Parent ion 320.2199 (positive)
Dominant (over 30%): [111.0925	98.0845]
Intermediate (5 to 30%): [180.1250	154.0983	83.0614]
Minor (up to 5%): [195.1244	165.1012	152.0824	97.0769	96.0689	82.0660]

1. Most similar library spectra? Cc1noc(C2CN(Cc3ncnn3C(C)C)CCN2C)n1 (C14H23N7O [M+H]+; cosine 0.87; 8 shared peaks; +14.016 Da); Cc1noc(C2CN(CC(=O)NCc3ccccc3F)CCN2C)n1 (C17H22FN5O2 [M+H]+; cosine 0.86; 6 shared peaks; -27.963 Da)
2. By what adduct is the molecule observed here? [M+H]+
3. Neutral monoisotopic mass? 319.2121
4. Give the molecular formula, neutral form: C15H25N7O
5. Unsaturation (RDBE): 7
6. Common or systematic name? 4-[(1-tert-butyl-1H-1,2,4-triazol-5-yl)methyl]-1-methyl-2-(3-methyl-1,2,4-oxadiazol-5-yl)piperazine
7. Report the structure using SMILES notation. Cc1noc(C2CN(Cc3ncnn3C(C)(C)C)CCN2C)n1
8. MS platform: Bruker timsTOF Pro 2
9. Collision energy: 40 eV
10. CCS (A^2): 174.3
